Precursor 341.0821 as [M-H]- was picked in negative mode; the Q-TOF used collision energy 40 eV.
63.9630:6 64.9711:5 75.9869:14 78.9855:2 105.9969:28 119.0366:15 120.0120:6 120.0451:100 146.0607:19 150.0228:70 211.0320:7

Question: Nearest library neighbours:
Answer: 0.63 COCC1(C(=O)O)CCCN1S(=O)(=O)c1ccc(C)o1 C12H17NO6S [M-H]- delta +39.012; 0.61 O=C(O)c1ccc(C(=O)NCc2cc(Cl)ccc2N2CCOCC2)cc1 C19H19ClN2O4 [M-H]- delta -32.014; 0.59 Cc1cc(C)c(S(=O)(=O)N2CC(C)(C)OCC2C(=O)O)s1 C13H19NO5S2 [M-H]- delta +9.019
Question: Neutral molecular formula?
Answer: C14H18N2O6S
Question: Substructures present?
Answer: carboxylic acid; amide; sulfonamide; benzene ring; morpholine
Question: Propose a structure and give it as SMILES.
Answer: O=C(O)c1ccc(C(=O)NCCS(=O)(=O)N2CCOCC2)cc1
Question: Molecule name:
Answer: 4-{[2-(morpholine-4-sulfonyl)ethyl]carbamoyl}benzoic acid
